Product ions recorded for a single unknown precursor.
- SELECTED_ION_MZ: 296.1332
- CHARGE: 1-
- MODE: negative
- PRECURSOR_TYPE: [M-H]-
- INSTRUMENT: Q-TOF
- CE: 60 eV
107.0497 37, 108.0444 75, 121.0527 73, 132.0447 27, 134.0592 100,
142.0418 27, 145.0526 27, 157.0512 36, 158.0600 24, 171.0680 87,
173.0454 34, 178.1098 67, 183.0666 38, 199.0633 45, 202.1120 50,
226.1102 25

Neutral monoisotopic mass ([M-H]-): 296.1332 + 1.0073 = 297.1405 Da
My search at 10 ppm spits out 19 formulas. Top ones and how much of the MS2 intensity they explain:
C13H17F2N5O +1.2 ppm, 89%
C16H16FN5 +5.1 ppm, 83%
C13H20FN5S -6.3 ppm, 82%
C8H20FN7O2S +7.3 ppm, 82%
C15H20FNO4 +9.6 ppm, 83%
Under C13H17F2N5O, m/z 173.0454 reads as C8H5N4O-; under C16H16FN5 it has no valid formula.
best_formula=C13H17F2N5O ppm_error=+1.2 rdbe=7
Here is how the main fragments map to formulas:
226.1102 C12H12N5-, loss of CH4F2O
199.0633 C10H7N4O-, loss of C3H9F2N
183.0666 C10H7N4-, loss of C3H9F2NO
178.1098 C8H12N5-, loss of C5H4F2O
173.0454 C8H5N4O-, loss of C5H11F2N
171.0680 C9H7N4-, loss of C4H9F2NO
157.0512 C8H5N4-, loss of C5H11F2NO
Note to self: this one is O=C(Nc1cnc(N2CCNCC2)nc1)C1CC(F)(F)C1, C13H17F2N5O.
